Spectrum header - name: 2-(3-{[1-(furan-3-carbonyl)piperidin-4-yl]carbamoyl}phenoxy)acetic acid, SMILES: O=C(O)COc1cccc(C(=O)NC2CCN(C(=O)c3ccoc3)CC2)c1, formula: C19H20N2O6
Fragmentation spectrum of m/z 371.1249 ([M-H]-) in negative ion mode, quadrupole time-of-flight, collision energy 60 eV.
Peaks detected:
strong (>30%): 93.0353 [C6H5O-] 219.1141 [C12H15N2O2-]
medium (5-30%): 110.0247 [C5H4NO2-] 135.0447 [C8H7O2-] 136.0413 [C7H6NO2-] 162.0557 [C9H8NO2-] 163.0524 [C8H7N2O2-] 190.0868 [C11H12NO2-] 313.1201 [C17H17N2O4-]
weak (<5%): 96.0455 [C5H6NO-] 107.0510 [C7H7O-] 118.0300 [C7H4NO-] 160.0468 187.0385 [C11H7O3-] 190.0929 217.0972 [C12H13N2O2-]
Ion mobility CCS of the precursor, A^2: 186.8
